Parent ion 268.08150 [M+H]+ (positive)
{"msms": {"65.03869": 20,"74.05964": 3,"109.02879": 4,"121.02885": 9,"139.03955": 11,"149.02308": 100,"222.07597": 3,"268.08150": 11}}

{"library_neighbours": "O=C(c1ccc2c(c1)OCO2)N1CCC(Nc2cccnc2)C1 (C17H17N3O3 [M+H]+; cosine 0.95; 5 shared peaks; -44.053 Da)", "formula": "C12H13NO6", "rdbe": "7", "groups": "carboxylic acid; amide; alcohol; benzene ring", "smiles": "O1COc2cc(C(=O)NCC(C)(O)C(=O)O)ccc21", "instrument": "Orbitrap ID-X", "collision_energy": "stepped or merged NCE 15/20/60"}
